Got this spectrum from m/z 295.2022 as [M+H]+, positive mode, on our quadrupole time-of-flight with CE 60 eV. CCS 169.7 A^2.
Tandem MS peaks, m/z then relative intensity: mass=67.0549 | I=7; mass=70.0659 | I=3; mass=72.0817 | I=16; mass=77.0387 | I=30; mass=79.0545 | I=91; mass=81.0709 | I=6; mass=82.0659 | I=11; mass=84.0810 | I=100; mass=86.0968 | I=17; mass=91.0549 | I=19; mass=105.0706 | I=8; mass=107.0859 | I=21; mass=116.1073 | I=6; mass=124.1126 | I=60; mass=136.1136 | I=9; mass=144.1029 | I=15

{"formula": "C16H26N2O3", "groups": "amide, methoxy", "smiles": "COCC(=O)NC(C(=O)N1CC2C3CCC(C3)C21)C(C)C"}
